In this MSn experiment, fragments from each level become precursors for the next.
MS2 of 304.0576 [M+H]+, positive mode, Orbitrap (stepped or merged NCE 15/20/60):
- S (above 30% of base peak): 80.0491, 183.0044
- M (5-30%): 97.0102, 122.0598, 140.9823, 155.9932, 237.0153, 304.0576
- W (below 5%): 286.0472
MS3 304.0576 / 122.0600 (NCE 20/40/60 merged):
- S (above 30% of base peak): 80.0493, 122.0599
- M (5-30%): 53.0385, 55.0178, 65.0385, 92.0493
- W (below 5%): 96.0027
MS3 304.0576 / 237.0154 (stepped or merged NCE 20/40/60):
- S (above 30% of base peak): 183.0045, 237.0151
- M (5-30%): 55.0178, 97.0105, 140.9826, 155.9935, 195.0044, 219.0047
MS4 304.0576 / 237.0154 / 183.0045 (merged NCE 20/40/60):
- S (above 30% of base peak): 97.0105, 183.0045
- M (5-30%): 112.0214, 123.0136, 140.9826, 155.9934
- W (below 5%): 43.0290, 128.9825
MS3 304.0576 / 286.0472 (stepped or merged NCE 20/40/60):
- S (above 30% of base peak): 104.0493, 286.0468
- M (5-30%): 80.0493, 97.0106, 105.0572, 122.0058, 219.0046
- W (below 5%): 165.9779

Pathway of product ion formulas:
C14H14N3OS2+, minus C7H6N2S2 gives C7H8NO+
C14H14N3OS2+, minus C4H5N gives C10H9N2OS2+, minus C3H2O gives C7H7N2S2+
C14H14N3OS2+, minus H2O gives C14H12N3S2+
{"formula": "C14H13N3OS2", "smiles": "O=C(CCn1cccc1)Nc1nc(-c2cccs2)cs1"}
